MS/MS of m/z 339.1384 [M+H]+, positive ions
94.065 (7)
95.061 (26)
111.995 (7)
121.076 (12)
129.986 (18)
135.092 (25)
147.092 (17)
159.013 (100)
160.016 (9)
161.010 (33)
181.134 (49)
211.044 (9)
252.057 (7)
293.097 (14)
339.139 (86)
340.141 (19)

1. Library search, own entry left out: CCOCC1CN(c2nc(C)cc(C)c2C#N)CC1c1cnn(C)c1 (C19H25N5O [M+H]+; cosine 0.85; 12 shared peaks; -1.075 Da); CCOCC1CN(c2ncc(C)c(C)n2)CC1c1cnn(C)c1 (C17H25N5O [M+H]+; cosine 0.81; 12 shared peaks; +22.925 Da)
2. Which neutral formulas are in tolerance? C16H20ClFN4O (+0.5 ppm), C17H23FN2S2 (+7.3 ppm), C18H23ClO4 (+7.8 ppm); 67 CHNOPSFCl formulas within 10 ppm
3. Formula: C16H20ClFN4O
4. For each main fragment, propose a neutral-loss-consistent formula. 181.134 C10H17N2O+, 159.013 C6H5ClFN2+, 135.092 C8H11N2+, 129.986 C5H2ClFN+, 95.061 C5H7N2+
5. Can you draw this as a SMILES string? CCOCC1CN(c2ncc(Cl)cc2F)CC1c1cnn(C)c1
6. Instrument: Bruker timsTOF Pro 2
7. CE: stepped 20/40/60 eV
8. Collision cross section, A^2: 181.4
